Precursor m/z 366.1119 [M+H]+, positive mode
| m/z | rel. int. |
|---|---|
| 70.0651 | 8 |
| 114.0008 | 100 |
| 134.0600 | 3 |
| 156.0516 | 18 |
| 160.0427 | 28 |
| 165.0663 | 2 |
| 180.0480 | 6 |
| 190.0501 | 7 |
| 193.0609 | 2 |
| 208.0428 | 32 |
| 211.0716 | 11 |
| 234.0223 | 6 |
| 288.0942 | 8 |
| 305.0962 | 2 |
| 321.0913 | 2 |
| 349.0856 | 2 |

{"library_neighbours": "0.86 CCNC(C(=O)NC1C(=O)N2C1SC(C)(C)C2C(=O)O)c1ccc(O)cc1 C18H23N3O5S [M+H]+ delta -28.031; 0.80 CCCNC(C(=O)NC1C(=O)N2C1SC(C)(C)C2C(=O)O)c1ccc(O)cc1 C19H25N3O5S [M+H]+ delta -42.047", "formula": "C16H19N3O5S", "class": "Beta lactams", "smiles": "CC1(C)SC2C(NC(=O)C(N)c3ccc(O)cc3)C(=O)N2C1C(=O)O", "name": "amoxicillin", "reported_from": "Podophyllum peltatum, Arundo donax", "instrument": "Orbitrap ID-X", "collision_energy": "NCE 20"}
